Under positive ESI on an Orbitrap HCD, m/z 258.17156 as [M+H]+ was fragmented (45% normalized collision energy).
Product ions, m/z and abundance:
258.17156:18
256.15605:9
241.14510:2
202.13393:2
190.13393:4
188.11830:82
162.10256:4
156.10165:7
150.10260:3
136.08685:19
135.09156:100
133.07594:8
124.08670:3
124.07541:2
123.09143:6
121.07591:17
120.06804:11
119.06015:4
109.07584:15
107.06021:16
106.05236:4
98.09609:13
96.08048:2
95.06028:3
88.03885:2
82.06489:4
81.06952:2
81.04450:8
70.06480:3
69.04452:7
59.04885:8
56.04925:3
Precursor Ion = C14H20N5+
Fragments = 188.11830 C11H14N3+; 136.08685 C7H10N3+; 135.09156 C8H11N2+
Formula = C14H19N5
Rdbe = 8
Smiles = Cc1cnc(C)c(N2CCC(c3ncc[nH]3)CC2)n1
